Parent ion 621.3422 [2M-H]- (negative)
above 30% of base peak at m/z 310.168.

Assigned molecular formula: C17H21N5O
What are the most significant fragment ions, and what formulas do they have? 310.168 C17H20N5O-
MS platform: Bruker timsTOF Pro 2
Energy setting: 20 eV
Collision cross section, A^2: 241.3
